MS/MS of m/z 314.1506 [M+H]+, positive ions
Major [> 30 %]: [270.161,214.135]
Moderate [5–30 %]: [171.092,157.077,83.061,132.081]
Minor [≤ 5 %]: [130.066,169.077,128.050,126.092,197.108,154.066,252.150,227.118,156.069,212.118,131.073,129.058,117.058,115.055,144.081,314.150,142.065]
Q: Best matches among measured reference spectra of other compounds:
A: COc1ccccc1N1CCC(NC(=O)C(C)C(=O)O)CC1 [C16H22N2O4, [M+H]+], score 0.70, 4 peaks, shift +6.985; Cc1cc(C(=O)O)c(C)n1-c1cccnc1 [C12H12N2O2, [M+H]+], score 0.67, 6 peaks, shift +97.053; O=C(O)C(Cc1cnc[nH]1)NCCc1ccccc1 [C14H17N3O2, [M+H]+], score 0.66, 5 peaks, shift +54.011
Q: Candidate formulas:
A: C17H19N3O3 (+2.2 ppm), C9H23N5O5S (+4.3 ppm), C12H19F4N3O2 (+6.3 ppm), C10H16FN9O2 (+7.1 ppm); 35 CHNOPSFCl formulas within 10 ppm
Q: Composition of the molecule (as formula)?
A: C17H19N3O3
Q: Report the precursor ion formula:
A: C17H20N3O3+
Q: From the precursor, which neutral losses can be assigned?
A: CO2 (carbon dioxide) to 270.161
Q: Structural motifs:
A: carboxylic acid, amide, benzene ring, pyridine, piperazine
Q: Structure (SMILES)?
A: CC(C(=O)O)C(=O)N1CCN(c2cncc3ccccc23)CC1
Q: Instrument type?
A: Bruker timsTOF Pro 2
Q: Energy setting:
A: 20/40/60 eV combined
Q: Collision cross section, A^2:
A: 168.2
